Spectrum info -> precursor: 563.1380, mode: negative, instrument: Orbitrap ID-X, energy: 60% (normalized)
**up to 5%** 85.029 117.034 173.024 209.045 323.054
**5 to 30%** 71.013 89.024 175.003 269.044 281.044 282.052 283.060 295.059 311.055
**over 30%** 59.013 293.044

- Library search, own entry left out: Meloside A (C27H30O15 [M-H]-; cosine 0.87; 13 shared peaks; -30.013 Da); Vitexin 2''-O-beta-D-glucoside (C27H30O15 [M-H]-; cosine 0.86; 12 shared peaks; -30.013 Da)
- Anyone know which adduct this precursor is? [M-H]-
- So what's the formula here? C26H28O14
- Ion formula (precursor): C26H27O14-
- Identify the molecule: Isovitexin 2''-O-arabinoside
- Inferred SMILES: O=c1cc(-c2ccc(O)cc2)oc2cc(O)c(C3OC(CO)C(O)C(O)C3OC3OCC(O)C(O)C3O)c(O)c12
